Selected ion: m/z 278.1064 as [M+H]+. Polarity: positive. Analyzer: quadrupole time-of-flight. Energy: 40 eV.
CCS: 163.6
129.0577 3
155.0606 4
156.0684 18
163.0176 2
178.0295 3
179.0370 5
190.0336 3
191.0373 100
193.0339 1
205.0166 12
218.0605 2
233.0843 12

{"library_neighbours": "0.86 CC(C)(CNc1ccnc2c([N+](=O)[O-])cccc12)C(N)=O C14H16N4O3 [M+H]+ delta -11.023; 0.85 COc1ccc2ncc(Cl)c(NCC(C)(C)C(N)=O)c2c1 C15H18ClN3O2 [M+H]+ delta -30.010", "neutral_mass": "277.0982", "formula": "C14H16ClN3O", "rdbe": "8", "smiles": "CC(C)(CNc1ccnc2cc(Cl)ccc12)C(N)=O"}
